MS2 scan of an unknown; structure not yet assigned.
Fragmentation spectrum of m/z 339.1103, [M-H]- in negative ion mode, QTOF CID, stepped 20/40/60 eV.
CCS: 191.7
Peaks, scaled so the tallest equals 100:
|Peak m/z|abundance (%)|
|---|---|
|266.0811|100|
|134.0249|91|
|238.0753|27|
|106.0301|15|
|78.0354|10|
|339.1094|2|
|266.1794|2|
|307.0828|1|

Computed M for [M-H]-: 339.1103 + 1.0073 = 340.1176
With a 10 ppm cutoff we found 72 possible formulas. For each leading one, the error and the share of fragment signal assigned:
C10H16N10O2S -0.8 ppm, 99%
C17H16N4O4 +1.2 ppm, 99%
C12H17ClN8O2 +3.8 ppm, 99%
Coverage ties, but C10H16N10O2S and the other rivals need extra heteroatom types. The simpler C17H16N4O4 is right (+1.2 ppm; RDBE 12).
Top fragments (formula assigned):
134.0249 C7H4NO2-, loss of C10H11N3O2
106.0301 C6H4NO-, loss of C11H11N3O3
78.0354 C5H4N-, loss of C12H11N3O4
Candidate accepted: c12ccc(C(=O)Nc3ccc(OCC(=O)OC)cc3)cc1nnn2C, C17H16N4O4.
